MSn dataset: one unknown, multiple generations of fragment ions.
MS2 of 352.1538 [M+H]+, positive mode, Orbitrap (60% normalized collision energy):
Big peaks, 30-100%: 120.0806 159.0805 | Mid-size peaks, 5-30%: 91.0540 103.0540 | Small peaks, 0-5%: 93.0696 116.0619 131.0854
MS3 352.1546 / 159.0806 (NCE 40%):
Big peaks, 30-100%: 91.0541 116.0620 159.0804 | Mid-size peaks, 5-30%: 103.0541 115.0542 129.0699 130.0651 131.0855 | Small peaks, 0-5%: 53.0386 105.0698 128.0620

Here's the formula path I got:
C21H22NO4+, minus C10H11NO3 gives C11H11O+
1. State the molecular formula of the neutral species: C21H21NO4
2. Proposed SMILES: Cc1cc2occ(CC(=O)NC(Cc3ccccc3)C(=O)O)c2cc1C
